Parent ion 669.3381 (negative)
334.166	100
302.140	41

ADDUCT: [2M-H]-
FORMULA: C18H25NO5
FRAGMENTS: 334.166 C18H24NO5-, 302.140 C17H20NO4-
SMILES: COc1cc(C(=O)N2CCCC(CCC(=O)O)C2)cc(OC)c1C
NAME: 3-[1-(3,5-dimethoxy-4-methylbenzoyl)piperidin-3-yl]propanoic acid
INSTRUMENT: Bruker timsTOF Pro 2
COLLISION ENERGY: 20/40/60 eV combined
CCS: 251.1
